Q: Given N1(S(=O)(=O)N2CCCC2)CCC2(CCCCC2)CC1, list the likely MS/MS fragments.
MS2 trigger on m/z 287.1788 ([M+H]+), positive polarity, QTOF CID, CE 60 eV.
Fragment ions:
mz = 81.070 70.065 79.054 152.144 67.054 93.070 77.039 109.101 96.080 68.050 95.086 82.065 91.054 124.112 134.028 110.096 84.081 65.039 108.094 107.086
int = 100 74 72 49 45 43 36 28 23 19 17 15 14 14 11 9 8 7 7 6
Collision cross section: 167.0
